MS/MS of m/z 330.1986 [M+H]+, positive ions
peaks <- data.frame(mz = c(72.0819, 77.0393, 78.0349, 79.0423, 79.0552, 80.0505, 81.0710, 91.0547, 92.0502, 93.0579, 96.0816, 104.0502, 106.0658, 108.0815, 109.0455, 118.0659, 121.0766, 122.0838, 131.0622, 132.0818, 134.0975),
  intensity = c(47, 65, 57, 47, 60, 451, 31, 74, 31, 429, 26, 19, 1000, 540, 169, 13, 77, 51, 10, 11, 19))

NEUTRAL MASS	329.1903
FORMULA	C19H24FN3O
PRECURSOR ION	C19H25FN3O+
FRAGMENTS	109.0455 C7H6F+; 93.0579 C6H7N+; 91.0547 C7H7+
SMILES	CCN(C(=O)NC(C)Cc1ccccc1F)C(C)c1cccnc1
INSTRUMENT	Bruker timsTOF Pro 2
COLLISION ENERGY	60 eV
CCS	174.4
